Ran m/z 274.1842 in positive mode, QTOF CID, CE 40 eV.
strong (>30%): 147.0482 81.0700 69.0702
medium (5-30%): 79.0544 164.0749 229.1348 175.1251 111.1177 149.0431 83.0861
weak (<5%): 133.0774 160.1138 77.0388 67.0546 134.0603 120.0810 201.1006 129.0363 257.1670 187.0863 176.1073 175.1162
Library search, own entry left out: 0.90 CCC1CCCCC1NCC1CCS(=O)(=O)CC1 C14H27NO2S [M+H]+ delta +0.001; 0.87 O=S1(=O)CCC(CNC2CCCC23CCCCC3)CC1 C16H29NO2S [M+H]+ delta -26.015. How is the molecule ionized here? [M+H]+. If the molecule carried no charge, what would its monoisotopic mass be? 273.1763. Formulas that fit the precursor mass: C12H21F2N5 (+1.5 ppm), C14H27NO2S (+2.5 ppm), C9H22F3N5O (-2.6 ppm). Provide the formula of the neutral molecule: C14H27NO2S. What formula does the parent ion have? C14H28NO2S+. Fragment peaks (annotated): 164.0749 C6H14NO2S+; 147.0482 C6H11O2S+; 111.1177 C8H15+; 83.0861 C6H11+; 81.0700 C6H9+; 79.0544 C6H7+; 69.0702 C5H9+. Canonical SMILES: CC1CCC(NCC2CCS(=O)(=O)CC2)CC1C.
